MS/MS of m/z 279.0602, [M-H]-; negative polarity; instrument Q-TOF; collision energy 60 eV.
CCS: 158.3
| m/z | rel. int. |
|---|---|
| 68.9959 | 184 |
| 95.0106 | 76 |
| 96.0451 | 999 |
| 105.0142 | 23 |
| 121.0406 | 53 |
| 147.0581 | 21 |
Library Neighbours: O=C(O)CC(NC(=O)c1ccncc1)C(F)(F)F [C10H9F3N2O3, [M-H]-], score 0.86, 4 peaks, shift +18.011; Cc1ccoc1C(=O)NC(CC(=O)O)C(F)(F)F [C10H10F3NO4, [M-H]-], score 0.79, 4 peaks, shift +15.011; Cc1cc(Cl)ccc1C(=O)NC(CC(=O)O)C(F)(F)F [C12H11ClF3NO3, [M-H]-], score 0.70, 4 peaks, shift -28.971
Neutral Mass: 280.0671
Candidate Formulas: C10H11F3N2O4 (+1.4 ppm), C9H16ClF3O4 (-5.2 ppm), C13H10F2N2O3 (+5.5 ppm), C11H18FO3PS (-8.4 ppm); 45 CHNOPSFCl formulas within 10 ppm
Formula: C10H11F3N2O4
Fragments: 121.0406 C6H5N2O-, 96.0451 C5H6NO-, 68.9959 CF3-
Smiles: Cc1nc(C)c(C(=O)NC(CC(=O)O)C(F)(F)F)o1
